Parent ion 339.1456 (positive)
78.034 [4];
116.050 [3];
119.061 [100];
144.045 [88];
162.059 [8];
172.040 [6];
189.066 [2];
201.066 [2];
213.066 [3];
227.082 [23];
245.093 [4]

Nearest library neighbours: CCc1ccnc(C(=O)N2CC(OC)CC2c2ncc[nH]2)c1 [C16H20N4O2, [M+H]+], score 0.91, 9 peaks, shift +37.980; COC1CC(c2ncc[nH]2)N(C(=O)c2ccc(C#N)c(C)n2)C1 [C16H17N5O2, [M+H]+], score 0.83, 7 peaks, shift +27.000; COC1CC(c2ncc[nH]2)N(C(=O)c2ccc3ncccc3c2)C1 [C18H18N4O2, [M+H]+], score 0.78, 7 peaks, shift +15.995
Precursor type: [M+H]+
What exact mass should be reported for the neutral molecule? 338.1379
Anyone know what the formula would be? C18H18N4O3
Which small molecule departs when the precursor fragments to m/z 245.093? C5H6N2
Connectivity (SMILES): COC1CC(c2ncc[nH]2)N(C(=O)c2cc(=O)c3ccccc3[nH]2)C1
Library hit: 2-[(4R)-2-(1H-imidazol-2-yl)-4-methoxypyrrolidine-1-carbonyl]-1,4-dihydroquinolin-4-one
Instrument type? Bruker timsTOF Pro 2
Energy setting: 40 eV
CCS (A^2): 180.0
